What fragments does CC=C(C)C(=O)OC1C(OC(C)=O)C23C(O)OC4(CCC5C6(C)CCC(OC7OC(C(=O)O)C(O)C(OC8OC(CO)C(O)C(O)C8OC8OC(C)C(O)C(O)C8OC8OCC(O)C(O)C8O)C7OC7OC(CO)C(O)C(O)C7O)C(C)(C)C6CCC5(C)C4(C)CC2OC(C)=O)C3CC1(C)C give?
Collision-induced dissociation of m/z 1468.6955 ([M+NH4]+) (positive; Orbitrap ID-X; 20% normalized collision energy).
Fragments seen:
mzs = np.array([85.0281, 127.0394, 145.0495, 147.0657, 163.0600, 191.1791, 309.1185, 339.0929])
intensities = np.array([22, 23, 25, 23, 100, 24, 32, 47])
assignment = ["C4H5O2+", "C6H7O3+", "C6H9O4+", "C6H11O4+", "C6H11O5+", "", "C12H21O9+", ""]
